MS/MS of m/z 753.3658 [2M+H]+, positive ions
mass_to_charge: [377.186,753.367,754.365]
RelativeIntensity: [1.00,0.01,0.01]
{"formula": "C23H24N2O3", "fragments": "377.186 C23H25N2O3+", "instrument": "Bruker timsTOF Pro 2", "collision_energy": "20 eV", "ccs": "264.1"}
